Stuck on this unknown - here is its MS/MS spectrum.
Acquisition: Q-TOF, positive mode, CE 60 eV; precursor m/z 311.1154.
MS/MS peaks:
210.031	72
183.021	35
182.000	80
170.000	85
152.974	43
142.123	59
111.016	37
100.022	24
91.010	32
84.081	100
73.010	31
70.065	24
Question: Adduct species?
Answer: [M+H]+
Question: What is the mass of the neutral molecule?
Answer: 310.1075
Question: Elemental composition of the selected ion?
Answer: C11H18F3N4OS+
Question: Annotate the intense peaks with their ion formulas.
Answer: 182.000 C4H3F3N3S+, 170.000 C3H3F3N3S+, 84.081 C5H10N+
Question: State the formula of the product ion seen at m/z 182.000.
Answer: C4H3F3N3S+
Question: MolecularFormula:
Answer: C11H17F3N4OS
Question: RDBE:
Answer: 4
Question: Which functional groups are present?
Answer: tertiary amine; aniline nitrogen; morpholine; trifluoromethyl
Question: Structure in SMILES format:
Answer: CC(CNc1nnc(C(F)(F)F)s1)N1CCOCC1C
